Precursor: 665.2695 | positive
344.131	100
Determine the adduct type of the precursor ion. [2M+Na]+
What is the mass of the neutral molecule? 321.1399
Elemental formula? C17H23NO3S
Instrument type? Bruker timsTOF Pro 2
Which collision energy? stepped 20/40/60 eV
CCS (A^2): 251.2
